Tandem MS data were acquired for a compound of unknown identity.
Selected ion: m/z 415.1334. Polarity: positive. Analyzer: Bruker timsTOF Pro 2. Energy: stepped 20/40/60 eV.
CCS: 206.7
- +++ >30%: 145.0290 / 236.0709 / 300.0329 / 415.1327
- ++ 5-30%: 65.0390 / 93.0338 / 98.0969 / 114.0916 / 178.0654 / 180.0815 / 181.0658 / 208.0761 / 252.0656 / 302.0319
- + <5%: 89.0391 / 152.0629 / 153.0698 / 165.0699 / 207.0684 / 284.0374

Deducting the [M+H]+ adduct from the precursor gives 415.1334 - 1.0073 = 414.1261 Da.
Elemental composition C21H22N2O5S (+2.9 ppm, RDBE 12), picked from 216 formulas within 10 ppm.
Interpreting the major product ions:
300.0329 C15H10NO4S+, loss of C6H13NO
284.0374 C15H10NO3S+, loss of C6H13NO2
236.0709 C15H10NO2+, loss of C6H13NO3S
208.0761 C14H10NO+, loss of C7H13NO4S
145.0290 C9H5O2+, loss of C12H18N2O3S
114.0916 C6H12NO+, loss of C15H11NO4S
98.0969 C6H12N+, loss of C15H11NO5S
89.0391 C7H5+, loss of C14H18N2O5S
65.0390 C5H5+, loss of C16H18N2O5S
Rough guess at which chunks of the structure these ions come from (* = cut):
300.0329 *S(=O)(=O)c1ccc(NC(=O)c2cc3ccccc3o2)cc1
236.0709 *c1ccc(NC(=O)c2cc3ccccc3o2)cc1
145.0290 *C(=O)c1cc2ccccc2o1
114.0916 *N1CC(C)OC(C)C1
The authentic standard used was N-{4-[(2,6-dimethylmorpholin-4-yl)sulfonyl]phenyl}-1-benzofuran-2-carboxamide, C21H22N2O5S, SMILES CC1CN(S(=O)(=O)c2ccc(NC(=O)c3cc4ccccc4o3)cc2)CC(C)O1.
